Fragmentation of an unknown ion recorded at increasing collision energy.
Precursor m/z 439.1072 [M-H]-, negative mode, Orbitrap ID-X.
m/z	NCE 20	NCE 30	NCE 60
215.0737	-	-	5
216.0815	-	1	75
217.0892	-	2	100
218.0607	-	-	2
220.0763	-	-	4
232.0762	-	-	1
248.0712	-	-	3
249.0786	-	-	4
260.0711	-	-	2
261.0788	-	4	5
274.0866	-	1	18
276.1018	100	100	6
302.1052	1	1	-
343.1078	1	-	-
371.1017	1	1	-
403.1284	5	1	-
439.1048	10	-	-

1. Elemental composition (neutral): C23H21ClN2O5
2. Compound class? Alkaloids and derivatives / Harmala alkaloids
3. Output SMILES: COC(=O)c1ccc(C2c3[nH]c4ccccc4c3CC(C(=O)OC)N2C(=O)CCl)cc1
4. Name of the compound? RSL3
